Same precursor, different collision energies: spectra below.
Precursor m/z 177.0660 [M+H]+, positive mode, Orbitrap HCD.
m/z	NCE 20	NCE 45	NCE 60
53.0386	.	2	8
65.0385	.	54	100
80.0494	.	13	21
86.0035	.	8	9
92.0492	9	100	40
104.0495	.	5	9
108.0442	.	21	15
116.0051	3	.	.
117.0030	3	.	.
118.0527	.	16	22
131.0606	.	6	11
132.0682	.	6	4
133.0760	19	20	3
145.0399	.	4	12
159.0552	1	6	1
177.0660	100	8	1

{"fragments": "145.0399 C8H5N2O+; 133.0760 C8H9N2+; 131.0606 C8H7N2+; 118.0527 C7H6N2+", "formula": "C9H8N2O2", "name": "3-Methyl-1H-indazole-5-carboxylic acid", "smiles": "c1cc2n[nH]c(C)c2cc1C(=O)O"}
